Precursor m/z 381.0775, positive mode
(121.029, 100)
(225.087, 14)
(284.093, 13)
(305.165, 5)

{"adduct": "[M+H]+", "candidate_formulas": "C18H18Cl2N2O3 (+2.0 ppm), C14H16ClF3N4OS (+4.4 ppm), C12H19Cl2N6O2P (+4.8 ppm); 185 CHNOPSFCl formulas within 10 ppm", "formula": "C18H18Cl2N2O3", "fragments": "121.029 C7H5O2+", "smiles": "CCOc1ccc(C(=O)N(C)CC(=O)Nc2c(Cl)cccc2Cl)cc1", "instrument": "Bruker timsTOF Pro 2", "collision_energy": "60 eV", "ccs": "272.1"}
